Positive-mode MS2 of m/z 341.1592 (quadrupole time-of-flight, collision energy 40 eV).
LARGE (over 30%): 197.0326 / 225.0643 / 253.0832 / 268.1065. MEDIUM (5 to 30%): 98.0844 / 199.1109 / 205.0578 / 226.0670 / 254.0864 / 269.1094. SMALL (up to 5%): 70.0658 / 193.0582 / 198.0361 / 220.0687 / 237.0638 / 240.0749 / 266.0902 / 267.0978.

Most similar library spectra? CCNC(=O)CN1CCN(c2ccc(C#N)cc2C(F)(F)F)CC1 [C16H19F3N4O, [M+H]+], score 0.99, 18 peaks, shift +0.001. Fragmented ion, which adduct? [M+H]+. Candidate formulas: C8H21ClF4N8 (+1.6 ppm), C16H19F3N4O (+2.4 ppm), C16H22F2N4S (-4.1 ppm); 49 CHNOPSFCl formulas within 10 ppm. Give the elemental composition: C16H19F3N4O. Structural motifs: amide, tertiary amine, aniline nitrogen, nitrile, benzene ring, piperazine, trifluoromethyl. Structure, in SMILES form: CCNC(=O)CN1CCN(c2ccc(C(F)(F)F)c(C#N)c2)CC1. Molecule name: 2-{4-[3-cyano-4-(trifluoromethyl)phenyl]piperazin-1-yl}-N-ethylacetamide.
